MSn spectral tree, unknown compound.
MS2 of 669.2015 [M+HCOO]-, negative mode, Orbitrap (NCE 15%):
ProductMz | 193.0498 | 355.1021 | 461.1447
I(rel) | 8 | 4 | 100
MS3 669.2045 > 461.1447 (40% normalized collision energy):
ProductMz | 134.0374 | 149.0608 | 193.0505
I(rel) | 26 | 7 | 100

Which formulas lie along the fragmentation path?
C30H37O17- -(C7H12O7)-> C23H25O10-
What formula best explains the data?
C29H36O15
Title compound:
Bletilloside A
Suggested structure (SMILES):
COc1cc(C=CC(=O)OCc2ccc(OC3OC(CO)C(O)C(O)C3O)cc2)ccc1OC1OC(CO)C(O)C(O)C1O
